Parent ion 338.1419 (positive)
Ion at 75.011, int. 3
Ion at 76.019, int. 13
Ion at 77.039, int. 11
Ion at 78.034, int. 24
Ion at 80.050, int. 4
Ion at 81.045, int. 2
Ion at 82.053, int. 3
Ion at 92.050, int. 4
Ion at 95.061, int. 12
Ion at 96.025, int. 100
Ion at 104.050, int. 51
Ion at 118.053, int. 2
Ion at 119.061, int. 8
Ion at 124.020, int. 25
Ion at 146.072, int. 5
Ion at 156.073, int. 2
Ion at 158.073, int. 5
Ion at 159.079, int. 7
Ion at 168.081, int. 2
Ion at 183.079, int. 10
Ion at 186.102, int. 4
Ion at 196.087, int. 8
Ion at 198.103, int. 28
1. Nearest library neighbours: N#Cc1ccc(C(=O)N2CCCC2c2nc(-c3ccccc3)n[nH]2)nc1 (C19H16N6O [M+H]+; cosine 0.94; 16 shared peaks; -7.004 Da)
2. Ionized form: [M+H]+
3. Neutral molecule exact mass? 337.1339
4. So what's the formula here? C18H16FN5O
5. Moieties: amide; benzene ring; pyridine; pyrrolidine; aryl fluoride
6. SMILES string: O=C(c1cncc(F)c1)N1CCCC1c1nc(-c2ccccc2)n[nH]1
7. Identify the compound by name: 3-fluoro-5-[2-(3-phenyl-1H-1,2,4-triazol-5-yl)pyrrolidine-1-carbonyl]pyridine
8. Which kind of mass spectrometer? Bruker timsTOF Pro 2
9. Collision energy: 60 eV
10. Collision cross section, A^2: 181.9
